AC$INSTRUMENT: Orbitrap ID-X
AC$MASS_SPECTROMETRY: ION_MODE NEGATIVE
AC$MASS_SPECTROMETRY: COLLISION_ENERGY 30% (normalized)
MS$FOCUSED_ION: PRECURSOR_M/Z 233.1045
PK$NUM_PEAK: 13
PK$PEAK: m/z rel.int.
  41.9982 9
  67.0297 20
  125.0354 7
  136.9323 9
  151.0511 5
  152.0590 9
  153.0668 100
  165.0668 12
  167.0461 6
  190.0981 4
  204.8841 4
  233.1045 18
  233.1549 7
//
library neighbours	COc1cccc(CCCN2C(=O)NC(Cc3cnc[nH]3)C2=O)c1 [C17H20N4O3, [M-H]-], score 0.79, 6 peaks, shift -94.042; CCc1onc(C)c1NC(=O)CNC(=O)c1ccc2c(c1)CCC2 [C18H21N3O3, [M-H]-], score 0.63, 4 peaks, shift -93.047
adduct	[M-H]-
neutral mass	234.1117
candidate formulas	C11H14N4O2 (+0.4 ppm), C11H22OS2 (+2.4 ppm), C6H15ClN8 (+4.1 ppm), C8H15FN4O3 (-4.5 ppm)
formula	C11H14N4O2
class	Organic acids and derivatives > Carboxylic acids and derivatives > Amino acids, peptides, and analogues
smiles	O=C1NC(Cc2cnc[nH]2)C(=O)N2CCCC12
name	Cyclo(his-pro)
